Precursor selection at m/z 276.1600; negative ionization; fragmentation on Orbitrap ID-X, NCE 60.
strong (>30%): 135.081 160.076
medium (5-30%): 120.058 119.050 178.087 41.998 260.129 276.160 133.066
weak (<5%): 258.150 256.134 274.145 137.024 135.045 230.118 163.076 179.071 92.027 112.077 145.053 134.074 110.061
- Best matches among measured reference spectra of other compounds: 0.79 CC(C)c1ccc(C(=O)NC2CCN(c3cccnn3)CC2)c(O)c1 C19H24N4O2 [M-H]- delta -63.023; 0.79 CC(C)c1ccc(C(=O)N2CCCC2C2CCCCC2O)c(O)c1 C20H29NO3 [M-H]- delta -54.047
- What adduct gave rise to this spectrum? [M-H]-
- What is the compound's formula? C16H23NO3
- Assign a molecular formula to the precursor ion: C16H22NO3-
- Assign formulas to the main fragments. 160.076 C10H10NO-; 135.081 C9H11O-; 120.058 C8H8O-
- In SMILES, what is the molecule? CC(C)c1ccc(C(=O)NC2CCCCC2O)c(O)c1
